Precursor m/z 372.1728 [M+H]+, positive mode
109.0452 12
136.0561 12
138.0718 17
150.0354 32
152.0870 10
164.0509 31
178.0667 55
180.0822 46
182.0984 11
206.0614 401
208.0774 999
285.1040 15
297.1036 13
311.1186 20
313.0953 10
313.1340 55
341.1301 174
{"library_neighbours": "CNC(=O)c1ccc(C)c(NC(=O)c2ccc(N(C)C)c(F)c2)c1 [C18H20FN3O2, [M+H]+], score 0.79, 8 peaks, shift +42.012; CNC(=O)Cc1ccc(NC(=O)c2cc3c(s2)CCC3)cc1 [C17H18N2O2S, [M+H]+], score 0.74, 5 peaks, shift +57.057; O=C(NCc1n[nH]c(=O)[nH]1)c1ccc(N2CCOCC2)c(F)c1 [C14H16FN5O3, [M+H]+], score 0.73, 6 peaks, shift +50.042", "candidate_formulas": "C20H22FN3O3 (+2.7 ppm), C11H27FN7O2PS (-3.6 ppm), C15H28F3N3S2 (-5.8 ppm), C18H30NO3PS (-7.8 ppm); 70 CHNOPSFCl formulas within 10 ppm", "formula": "C20H22FN3O3", "neutral_losses": "CH5N (methylamine) to 341.1301", "groups": "amide, aniline nitrogen, benzene ring, morpholine, aryl fluoride", "smiles": "CNC(=O)c1ccc(C)c(NC(=O)c2ccc(N3CCOCC3)c(F)c2)c1", "instrument": "Bruker timsTOF Pro 2", "collision_energy": "40 eV", "ccs": "186.4"}
